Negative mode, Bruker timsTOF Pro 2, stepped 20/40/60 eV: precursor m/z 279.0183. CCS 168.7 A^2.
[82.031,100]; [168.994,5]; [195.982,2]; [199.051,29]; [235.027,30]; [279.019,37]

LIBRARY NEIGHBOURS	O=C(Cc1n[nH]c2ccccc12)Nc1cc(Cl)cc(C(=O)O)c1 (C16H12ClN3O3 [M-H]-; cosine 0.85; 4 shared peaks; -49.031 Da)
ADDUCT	[M-H]-
CANDIDATE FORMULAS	C12H9ClN2O4 (+1.8 ppm), C10H6ClFN6O (-7.1 ppm), C11H12ClF2O2P (+8.7 ppm); 61 CHNOPSFCl formulas within 10 ppm
FORMULA	C12H9ClN2O4
PRECURSOR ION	C12H8ClN2O4-
GROUPS	carboxylic acid, amide, benzene ring, aryl chloride
SMILES	c1(NC(=O)c2cc(C)on2)cc(Cl)cc(C(=O)O)c1
NAME	3-chloro-5-(5-methyl-1,2-oxazole-3-amido)benzoic acid
